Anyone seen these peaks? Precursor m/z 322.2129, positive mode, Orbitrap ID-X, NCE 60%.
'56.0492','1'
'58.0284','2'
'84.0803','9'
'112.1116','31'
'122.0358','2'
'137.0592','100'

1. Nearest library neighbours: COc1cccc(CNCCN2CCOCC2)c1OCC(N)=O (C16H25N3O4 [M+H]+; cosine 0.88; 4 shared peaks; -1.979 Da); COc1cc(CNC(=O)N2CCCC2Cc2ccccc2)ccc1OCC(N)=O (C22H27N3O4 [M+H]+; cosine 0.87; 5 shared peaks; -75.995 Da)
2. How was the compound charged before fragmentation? [M+H]+
3. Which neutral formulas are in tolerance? C10H27N9OS (-0.9 ppm), C17H27N3O3 (+1.2 ppm), C12H28ClN7O (+3.9 ppm), C11H28N7O2P (+4.4 ppm); 8 CHNOPSFCl formulas within 5 ppm
4. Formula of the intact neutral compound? C17H27N3O3
5. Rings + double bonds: 6
6. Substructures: amide; methoxy; secondary amine; tertiary amine; benzene ring; pyrrolidine
7. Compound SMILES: CCN1CCCC1CNCc1ccc(OCC(N)=O)c(OC)c1
